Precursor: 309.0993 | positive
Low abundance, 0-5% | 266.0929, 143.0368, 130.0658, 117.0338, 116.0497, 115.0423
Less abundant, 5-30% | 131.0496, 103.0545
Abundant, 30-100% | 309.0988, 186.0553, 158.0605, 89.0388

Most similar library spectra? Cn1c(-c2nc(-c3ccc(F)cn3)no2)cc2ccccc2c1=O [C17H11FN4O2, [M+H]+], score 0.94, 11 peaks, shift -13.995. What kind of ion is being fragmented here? [M+H]+. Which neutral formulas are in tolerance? C10H18Cl2N6O (+0.4 ppm), C16H12N4O3 (+3.5 ppm), C12H17FO8 (+4.1 ppm), C21H12N2O (-9.5 ppm); 55 CHNOPSFCl formulas within 10 ppm. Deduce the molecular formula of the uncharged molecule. C16H12N4O3. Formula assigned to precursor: C16H13N4O3+. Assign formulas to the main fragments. 158.0605 C10H8NO+; 130.0658 C9H8N+; 116.0497 C8H6N+. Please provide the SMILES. Cc1ocnc1-c1noc(-c2cc3ccccc3c(=O)n2C)n1. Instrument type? Bruker timsTOF Pro 2. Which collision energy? 20/40/60 eV combined. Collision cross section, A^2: 171.9.
